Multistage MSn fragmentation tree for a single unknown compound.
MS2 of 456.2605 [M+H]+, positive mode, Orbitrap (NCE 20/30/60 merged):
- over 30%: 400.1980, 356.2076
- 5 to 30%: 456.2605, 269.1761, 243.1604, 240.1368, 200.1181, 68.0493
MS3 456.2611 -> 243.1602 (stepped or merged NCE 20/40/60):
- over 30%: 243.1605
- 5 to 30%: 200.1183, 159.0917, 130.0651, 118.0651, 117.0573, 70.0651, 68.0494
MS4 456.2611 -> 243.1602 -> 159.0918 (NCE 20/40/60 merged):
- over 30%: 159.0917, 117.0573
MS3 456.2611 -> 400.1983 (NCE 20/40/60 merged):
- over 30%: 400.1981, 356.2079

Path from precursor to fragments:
C24H34N5O4+ -(C10H15NO4)-> C14H19N4+ -(C4H8N2)-> C10H11N2+
C24H34N5O4+ -(C4H8)-> C20H26N5O4+
{"formula": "C24H33N5O4", "smiles": "Cc1cc(N2CCN(C3CC(C(=O)O)N(C(=O)OC(C)(C)C)C3)CC2)n(-c2ccccc2)n1"}
